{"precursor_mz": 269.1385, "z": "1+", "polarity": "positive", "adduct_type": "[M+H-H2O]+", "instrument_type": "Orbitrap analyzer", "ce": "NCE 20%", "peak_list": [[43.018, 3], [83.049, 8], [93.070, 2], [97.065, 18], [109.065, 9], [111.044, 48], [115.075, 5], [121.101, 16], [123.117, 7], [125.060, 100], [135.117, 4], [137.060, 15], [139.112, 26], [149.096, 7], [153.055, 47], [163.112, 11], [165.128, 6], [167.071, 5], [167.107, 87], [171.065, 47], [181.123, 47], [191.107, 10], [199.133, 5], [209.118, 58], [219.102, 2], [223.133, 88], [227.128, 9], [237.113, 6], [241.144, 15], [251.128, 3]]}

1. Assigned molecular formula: C14H22O6
2. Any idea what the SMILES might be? CCC(C)(C(=O)CC1C(=O)OC(C)(O)C1C)C(=O)OC
3. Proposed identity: methyl 2-ethyl-4-[(3R,4R,5S)-5-hydroxy-4,5-dimethyl-2-oxooxolan-3-yl]-2-methyl-3-oxobutanoate
